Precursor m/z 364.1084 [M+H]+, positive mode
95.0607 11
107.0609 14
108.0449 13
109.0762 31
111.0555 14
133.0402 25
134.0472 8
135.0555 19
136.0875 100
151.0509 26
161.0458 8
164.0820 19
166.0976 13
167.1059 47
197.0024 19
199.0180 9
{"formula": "C15H17N5O4S", "fragments": "136.0875 C7H10N3+, 133.0402 C7H5N2O+, 109.0762 C6H9N2+", "smiles": "c12cc(S(=O)(=O)N3CCOC(c4cnn(C)c4)C3)cnc1onc2C", "instrument": "Bruker timsTOF Pro 2", "collision_energy": "40 eV", "ccs": "187.9"}
